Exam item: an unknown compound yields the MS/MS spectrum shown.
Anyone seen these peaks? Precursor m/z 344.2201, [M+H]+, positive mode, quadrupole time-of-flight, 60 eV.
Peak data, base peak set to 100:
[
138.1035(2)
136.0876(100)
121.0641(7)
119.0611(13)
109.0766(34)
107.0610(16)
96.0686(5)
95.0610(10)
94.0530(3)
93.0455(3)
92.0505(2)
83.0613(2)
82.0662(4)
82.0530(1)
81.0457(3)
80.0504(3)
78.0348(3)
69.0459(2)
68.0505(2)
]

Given [M+H]+, one obtains M = 344.2201 - 1.0073 = 343.2128 Da.
My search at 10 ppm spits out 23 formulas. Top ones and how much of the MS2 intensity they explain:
C14H26FN7O2 -1.1 ppm, 100%
C17H25N7O +2.2 ppm, 100%
C15H30N5O2P -2.6 ppm, 100%
C14H29N7OS -7.6 ppm, 100%
Coverage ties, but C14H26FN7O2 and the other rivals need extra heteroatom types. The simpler C17H25N7O is right (+2.2 ppm; RDBE 9).
Going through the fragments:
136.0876 C7H10N3+, loss of C10H16N4O
119.0611 C7H7N2+, loss of C10H19N5O
109.0766 C6H9N2+, loss of C11H17N5O
107.0610 C6H7N2+, loss of C11H19N5O
95.0610 C5H7N2+, loss of C12H19N5O
Putative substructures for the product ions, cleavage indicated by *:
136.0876 *Cc1cnc(N(C)C)nc1
119.0611 *CC(*)c1cnn(C)c1C
109.0766 *C(*)c1cnn(C)c1C
107.0610 *C(*)c1cnn(C)c1C
Correct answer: n1cc(CN2CC(C(N)=O)C(c3cnn(C)c3C)C2)cnc1N(C)C with formula C17H25N7O
